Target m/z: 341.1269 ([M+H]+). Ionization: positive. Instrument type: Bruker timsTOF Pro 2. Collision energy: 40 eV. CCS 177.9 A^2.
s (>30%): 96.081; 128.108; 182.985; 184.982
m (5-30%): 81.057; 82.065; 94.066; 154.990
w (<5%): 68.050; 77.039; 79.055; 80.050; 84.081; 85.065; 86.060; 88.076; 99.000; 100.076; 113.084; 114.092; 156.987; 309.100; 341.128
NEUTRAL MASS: 340.1190
PRECURSOR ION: C16H22ClN2O4+
FRAGMENTS: 182.985 C8H4ClO3+; 128.108 C7H14NO+; 96.081 C6H10N+
FORMULA: C16H21ClN2O4
RDBE: 7
GROUPS: amide, methoxy, tertiary amine, benzene ring, pyrrolidine, aryl chloride
SMILES: COC1CC(CN(C)C(=O)c2cc(Cl)c3c(c2)OCO3)N(C)C1
